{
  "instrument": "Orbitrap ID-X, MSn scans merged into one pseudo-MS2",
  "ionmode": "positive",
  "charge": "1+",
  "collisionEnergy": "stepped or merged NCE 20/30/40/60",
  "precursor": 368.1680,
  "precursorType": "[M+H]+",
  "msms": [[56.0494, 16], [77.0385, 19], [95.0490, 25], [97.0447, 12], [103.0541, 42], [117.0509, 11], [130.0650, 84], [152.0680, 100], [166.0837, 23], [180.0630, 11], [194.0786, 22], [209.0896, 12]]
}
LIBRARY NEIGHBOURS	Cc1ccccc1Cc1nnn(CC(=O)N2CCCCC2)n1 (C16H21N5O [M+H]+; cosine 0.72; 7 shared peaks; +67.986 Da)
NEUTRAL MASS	367.1620
FORMULA	C17H20F3N5O
SMILES	Cc1ccc(Cc2nnn(CC(=O)N3CCCC(C(F)(F)F)C3)n2)cc1
NAME	2-{5-[(4-methylphenyl)methyl]-2H-1,2,3,4-tetrazol-2-yl}-1-[3-(trifluoromethyl)piperidin-1-yl]ethan-1-one
